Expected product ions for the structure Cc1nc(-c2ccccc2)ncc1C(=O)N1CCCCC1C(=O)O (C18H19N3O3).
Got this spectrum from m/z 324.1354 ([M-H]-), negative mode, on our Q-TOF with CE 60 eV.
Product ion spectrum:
94.0284 [4] [C5H4NO-], 108.0445 [3] [C6H6NO-], 134.0607 [41], 136.0760 [8], 167.0621 [7] [C11H7N2-], 169.0771 [100] [C11H9N2-], 193.0764 [3], 195.0572 [5] [C12H7N2O-], 223.0743 [2], 236.0824 [4] [C14H10N3O-], 249.0912 [9]
